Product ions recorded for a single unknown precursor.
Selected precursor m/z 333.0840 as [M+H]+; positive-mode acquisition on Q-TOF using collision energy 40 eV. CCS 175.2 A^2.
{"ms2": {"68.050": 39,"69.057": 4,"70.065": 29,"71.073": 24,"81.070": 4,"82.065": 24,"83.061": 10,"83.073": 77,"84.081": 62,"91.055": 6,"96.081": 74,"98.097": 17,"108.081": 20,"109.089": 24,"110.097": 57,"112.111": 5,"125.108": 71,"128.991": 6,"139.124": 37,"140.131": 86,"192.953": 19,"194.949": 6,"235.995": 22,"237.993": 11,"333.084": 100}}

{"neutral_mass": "332.0762", "precursor_ion": "C14H19ClFN2O2S+", "fragments": "140.131 C8H16N2+, 125.108 C7H13N2+, 96.081 C6H10N+, 84.081 C5H10N+, 83.073 C5H9N+", "formula": "C14H18ClFN2O2S", "rdbe": "6", "smiles": "CN(C1CN2CCC1CC2)S(=O)(=O)c1cc(F)cc(Cl)c1"}
